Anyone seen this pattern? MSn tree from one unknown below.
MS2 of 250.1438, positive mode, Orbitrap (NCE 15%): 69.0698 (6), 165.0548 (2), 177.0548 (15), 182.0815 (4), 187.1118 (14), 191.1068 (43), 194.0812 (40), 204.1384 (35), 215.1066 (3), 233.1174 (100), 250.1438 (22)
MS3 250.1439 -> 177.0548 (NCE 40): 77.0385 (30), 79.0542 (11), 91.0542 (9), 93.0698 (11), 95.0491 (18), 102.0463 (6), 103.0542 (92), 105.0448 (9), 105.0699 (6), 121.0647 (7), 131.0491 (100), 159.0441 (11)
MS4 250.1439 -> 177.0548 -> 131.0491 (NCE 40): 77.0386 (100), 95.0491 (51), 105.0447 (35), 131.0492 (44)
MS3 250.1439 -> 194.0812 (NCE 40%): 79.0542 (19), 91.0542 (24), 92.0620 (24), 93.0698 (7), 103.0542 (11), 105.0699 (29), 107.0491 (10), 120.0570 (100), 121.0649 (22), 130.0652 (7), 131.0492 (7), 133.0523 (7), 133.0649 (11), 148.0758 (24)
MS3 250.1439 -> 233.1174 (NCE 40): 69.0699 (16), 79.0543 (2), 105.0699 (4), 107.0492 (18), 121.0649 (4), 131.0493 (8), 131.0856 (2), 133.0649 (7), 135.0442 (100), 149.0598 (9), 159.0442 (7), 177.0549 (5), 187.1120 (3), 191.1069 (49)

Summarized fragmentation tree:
C14H20NO3+ -(C4H11N)-> C10H9O3+ -(CH2O2)-> C9H7O+
C14H20NO3+ -(C4H8)-> C10H12NO3+
C14H20NO3+ -(H3N)-> C14H17O3+
Adduct	[M+H]+
Formula	C14H19NO3
Class	Carboxylic acids and derivatives / Amino acids, peptides, and analogues
Smiles	CC(C)=CCc1cc(CC(N)C(=O)O)ccc1O
Name	3-dimethylallyl-l-tyrosine
